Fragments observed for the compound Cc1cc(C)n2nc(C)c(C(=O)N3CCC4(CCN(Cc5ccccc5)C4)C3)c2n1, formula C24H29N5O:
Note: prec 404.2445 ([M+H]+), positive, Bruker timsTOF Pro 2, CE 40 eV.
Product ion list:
91.055|30 <C7H7+>
110.060|3 <C6H8NO+>
110.097|7 <C7H12N+>
153.103|10 <C8H13N2O+>
188.083|100 <C10H10N3O+>
